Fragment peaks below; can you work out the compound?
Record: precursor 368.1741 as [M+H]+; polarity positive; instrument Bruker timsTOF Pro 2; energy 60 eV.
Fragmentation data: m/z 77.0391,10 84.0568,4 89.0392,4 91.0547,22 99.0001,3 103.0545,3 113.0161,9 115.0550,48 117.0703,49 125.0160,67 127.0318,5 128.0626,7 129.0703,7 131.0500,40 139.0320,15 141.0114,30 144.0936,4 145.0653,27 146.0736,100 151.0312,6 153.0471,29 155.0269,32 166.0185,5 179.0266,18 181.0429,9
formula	C18H26ClN3O3
smiles	C1CCN(C(N)=O)CCN1Cc1cc(Cl)ccc1OCC1CCCO1
